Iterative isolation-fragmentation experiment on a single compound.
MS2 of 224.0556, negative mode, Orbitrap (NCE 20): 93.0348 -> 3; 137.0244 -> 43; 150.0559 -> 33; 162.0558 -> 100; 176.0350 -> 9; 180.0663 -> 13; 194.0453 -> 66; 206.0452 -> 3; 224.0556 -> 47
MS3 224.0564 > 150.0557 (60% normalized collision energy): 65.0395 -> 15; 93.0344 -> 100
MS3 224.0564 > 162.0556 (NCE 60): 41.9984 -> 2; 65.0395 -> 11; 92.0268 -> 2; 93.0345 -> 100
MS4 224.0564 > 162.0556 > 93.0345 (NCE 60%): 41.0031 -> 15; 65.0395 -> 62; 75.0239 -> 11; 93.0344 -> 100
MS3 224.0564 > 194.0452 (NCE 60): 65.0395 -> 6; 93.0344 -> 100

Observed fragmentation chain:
C10H10NO5- -(C2H2O3)-> C8H8NO2-
C10H10NO5- -(CH2O3)-> C9H8NO2- -(C3H3NO)-> C6H5O-
C10H10NO5- -(CH2O)-> C9H8NO4-
Adduct: [M-H]-
Formula: C10H11NO5
Name: Madurastatin B2
Smiles: Oc1ccccc1C(=O)NC(CO)C(=O)O
Reported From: Actinomadura madurae
